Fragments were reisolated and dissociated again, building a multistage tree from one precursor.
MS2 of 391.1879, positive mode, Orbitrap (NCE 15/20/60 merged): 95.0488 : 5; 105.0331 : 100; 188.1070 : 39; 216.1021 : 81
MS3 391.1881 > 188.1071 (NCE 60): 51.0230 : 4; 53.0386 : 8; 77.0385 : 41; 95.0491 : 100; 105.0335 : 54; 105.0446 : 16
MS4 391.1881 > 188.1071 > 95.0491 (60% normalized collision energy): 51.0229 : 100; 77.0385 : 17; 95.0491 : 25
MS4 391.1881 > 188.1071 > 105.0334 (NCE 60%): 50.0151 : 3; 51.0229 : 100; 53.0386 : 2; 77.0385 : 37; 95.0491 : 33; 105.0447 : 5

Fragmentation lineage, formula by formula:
C21H23N6O2+ -(C9H9N5O)-> C12H14NO+ -(C6H7N)-> C6H7O+
C21H23N6O2+ -(C9H9N5O)-> C12H14NO+ -(C5H9N)-> C7H5O+
Adduct	[M+H]+
Formula	C21H22N6O2
Smiles	O=C(NCc1nnnn1-c1ccccc1)C1CCCCN1C(=O)c1ccccc1
